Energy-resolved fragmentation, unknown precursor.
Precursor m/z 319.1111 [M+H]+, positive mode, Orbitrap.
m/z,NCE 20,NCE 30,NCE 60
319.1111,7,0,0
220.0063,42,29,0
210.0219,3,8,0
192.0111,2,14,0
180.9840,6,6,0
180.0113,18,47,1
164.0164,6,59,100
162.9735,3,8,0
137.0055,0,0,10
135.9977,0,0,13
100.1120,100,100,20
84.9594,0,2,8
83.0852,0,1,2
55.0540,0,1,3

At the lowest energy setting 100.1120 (C6H14N+) is the base peak; at the highest, 164.0164 (C8H6NOS+) is.
fragments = 220.0063 C10H6NO3S+, 192.0111 C9H6NO2S+, 180.0113 C8H6NO2S+, 164.0164 C8H6NOS+, 100.1120 C6H14N+
formula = C16H18N2O3S
smiles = CC1CCCCN1C(=O)Cn1c(=O)sc2ccccc2c1=O
